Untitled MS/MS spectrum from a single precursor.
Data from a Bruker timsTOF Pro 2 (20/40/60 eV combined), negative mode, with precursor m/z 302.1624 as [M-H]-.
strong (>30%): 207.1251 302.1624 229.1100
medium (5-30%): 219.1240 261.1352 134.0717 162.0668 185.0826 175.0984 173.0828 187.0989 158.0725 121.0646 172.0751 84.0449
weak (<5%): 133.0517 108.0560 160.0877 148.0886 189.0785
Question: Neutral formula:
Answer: C15H21N5O2
Question: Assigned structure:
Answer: COC1CC(c2nc(C3CC3)n[nH]2)N(Cc2cc(C)no2)C1
